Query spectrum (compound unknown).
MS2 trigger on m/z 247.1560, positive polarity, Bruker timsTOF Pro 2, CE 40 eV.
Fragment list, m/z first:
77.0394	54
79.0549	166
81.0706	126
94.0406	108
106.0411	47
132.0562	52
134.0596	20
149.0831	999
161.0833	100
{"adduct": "[M+H]+", "fragments": "149.0831 C7H9N4+, 81.0706 C6H9+, 79.0549 C6H7+", "formula": "C13H18N4O", "rdbe": "7", "groups": "alcohol; aniline nitrogen; nitrile; pyrimidine", "smiles": "CCc1nc(C#N)cc(NC(C)C2(CO)CC2)n1"}
